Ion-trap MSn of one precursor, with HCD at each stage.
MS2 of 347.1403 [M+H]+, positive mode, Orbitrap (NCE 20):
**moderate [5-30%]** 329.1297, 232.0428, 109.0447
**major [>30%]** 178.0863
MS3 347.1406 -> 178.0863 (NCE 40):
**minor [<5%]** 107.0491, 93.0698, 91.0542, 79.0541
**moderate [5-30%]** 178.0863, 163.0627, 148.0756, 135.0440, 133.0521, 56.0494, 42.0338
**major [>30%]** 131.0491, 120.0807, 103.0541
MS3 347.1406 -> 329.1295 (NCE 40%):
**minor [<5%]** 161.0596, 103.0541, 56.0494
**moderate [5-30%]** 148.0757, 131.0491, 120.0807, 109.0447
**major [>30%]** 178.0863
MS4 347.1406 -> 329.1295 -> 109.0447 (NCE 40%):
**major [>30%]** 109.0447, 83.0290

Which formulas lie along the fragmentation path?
C18H20FN2O4+ -(C8H8FNO2)-> C10H12NO2+
C18H20FN2O4+ -(H2O)-> C18H18FN2O3+ -(C11H12N2O3)-> C7H6F+
formula: C18H19FN2O4
smiles: CC(O)(CNC(=O)NCc1ccc(F)cc1)c1ccc2c(c1)OCO2
